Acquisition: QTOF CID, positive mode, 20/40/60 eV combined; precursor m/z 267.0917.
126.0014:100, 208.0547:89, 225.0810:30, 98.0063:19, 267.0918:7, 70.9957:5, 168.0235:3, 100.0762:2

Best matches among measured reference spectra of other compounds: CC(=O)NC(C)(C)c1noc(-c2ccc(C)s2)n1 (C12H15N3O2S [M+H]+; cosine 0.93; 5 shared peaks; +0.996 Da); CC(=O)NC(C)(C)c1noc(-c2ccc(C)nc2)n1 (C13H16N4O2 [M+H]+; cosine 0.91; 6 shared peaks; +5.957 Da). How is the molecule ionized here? [M+H]+. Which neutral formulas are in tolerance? C19H10N2 (+0.1 ppm), C11H14N4O2S (+2.5 ppm), C8H12F2N4O4 (+6.6 ppm); 24 CHNOPSFCl formulas within 10 ppm. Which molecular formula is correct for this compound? C11H14N4O2S. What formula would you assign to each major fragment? 225.0810 C9H13N4OS+; 208.0547 C9H10N3OS+; 168.0235 C6H6N3OS+; 98.0063 C4H4NS+. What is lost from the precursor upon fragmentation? C2H2O (ketene) to 225.0810. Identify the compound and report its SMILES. Cc1ncsc1-c1nc(C(C)(C)NC(C)=O)no1.
